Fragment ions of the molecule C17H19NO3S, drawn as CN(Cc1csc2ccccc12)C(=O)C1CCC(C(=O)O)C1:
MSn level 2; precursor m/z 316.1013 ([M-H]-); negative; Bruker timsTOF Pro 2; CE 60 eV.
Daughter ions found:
[133.012, 100] [C8H5S-]|[147.025, 16]|[101.040, 8]|[161.042, 3] [C10H9S-]|[212.052, 3]|[161.030, 2] [C9H7NS-]
